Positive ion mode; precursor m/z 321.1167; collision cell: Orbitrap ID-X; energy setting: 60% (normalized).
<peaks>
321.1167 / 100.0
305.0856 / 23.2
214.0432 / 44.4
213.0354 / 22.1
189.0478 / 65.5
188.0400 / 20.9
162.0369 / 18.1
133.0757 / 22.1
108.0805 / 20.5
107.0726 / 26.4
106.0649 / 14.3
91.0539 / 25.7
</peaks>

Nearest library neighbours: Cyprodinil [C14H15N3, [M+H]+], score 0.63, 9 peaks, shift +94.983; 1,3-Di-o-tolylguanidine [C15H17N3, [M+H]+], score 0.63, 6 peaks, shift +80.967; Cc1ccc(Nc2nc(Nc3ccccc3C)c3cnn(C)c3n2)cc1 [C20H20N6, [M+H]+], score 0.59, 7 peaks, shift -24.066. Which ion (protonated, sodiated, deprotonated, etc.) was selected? [M+H]+. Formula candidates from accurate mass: C18H16N4S (-0.4 ppm), C16H18FN2O2P (+1.3 ppm), C11H22F2O6S (-3.4 ppm), C15H23ClFO2P (-4.4 ppm), C7H19ClF2N8S (-4.9 ppm); 31 CHNOPSFCl formulas within 5 ppm. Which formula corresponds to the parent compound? C18H16N4S. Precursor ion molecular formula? C18H17N4S+. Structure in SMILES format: Cc1cccc(Nc2ncnc3c2sc2c(C)cc(C)nc23)c1.
